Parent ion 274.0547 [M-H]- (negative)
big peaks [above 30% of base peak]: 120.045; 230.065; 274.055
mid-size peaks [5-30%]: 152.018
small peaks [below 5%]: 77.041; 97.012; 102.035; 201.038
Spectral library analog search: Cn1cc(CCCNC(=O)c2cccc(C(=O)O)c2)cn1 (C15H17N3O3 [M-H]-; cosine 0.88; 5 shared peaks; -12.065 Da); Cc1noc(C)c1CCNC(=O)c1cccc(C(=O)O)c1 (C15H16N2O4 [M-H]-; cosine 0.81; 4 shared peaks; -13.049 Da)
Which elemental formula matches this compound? C14H13NO3S
Losses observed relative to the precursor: CO2 (carbon dioxide) to 230.065
Connectivity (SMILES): O=C(O)c1cccc(C(=O)NCCc2ccsc2)c1
Instrument: Bruker timsTOF Pro 2
CE: stepped 20/40/60 eV
Collision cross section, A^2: 170.2
